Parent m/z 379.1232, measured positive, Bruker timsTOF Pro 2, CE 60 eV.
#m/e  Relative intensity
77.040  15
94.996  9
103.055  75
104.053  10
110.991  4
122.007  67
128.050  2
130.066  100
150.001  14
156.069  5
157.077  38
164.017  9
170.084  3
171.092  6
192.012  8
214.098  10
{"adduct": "[M+H]+", "neutral_mass": "378.1150", "precursor_ion": "C20H19N4O2S+", "fragments": "214.098 C12H12N3O+, 157.077 C10H9N2+, 150.001 C7H4NOS+, 122.007 C6H4NS+, 77.040 C6H5+", "diagnostic_ions": "77.040 = phenyl", "formula": "C20H18N4O2S", "rdbe": "14", "groups": "amide; benzene ring; thiophene; imidazole", "smiles": "Cc1oc(-c2cccs2)nc1C(=O)NCc1ccccc1-n1ccnc1C", "name": "5-methyl-N-{[2-(2-methyl-1H-imidazol-1-yl)phenyl]methyl}-2-(thiophen-2-yl)-1,3-oxazole-4-carboxamide"}
